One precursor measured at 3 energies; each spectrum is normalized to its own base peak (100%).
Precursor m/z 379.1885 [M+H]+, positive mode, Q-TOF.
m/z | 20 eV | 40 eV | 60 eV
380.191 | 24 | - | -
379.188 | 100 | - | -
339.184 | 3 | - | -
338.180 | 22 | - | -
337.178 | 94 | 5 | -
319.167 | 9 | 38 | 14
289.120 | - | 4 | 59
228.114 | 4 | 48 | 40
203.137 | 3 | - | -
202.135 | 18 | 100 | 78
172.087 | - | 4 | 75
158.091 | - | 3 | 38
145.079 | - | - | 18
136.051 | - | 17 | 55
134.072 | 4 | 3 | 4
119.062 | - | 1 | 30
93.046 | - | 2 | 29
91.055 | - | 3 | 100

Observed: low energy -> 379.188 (C20H23N6O2+) base peak; high energy -> 91.055 (C7H7+) base peak.
Which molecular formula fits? C20H22N6O2. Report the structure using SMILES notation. CC(=O)Nc1cccnc1NC(=O)c1nc(C)n(-c2ccccc2C(C)C)n1.
